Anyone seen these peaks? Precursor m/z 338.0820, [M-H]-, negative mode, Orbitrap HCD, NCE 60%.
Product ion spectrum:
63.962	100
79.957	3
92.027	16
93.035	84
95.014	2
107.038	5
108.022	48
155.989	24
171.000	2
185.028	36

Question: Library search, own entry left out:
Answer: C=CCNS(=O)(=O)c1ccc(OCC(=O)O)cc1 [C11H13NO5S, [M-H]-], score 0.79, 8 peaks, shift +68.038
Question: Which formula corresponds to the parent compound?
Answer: C14H17N3O5S
Question: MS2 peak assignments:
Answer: 185.028 C8H9O3S-, 93.035 C6H5O-, 63.962 O2S-
Question: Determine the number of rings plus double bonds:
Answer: 8
Question: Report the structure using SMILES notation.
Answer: CCOc1ccc(S(=O)(=O)NC(C(=O)O)c2cnn(C)c2)cc1
